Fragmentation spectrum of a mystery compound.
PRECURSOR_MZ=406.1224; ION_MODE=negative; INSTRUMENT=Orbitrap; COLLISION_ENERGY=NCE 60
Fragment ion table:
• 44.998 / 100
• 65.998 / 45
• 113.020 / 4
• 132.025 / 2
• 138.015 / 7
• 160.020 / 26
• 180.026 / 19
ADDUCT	[M+HCOO]-
FORMULA	C18H17F2N3O3
SMILES	Cc1noc(C)c1CCC(=O)NCc1cc(-c2ccc(F)cc2F)on1
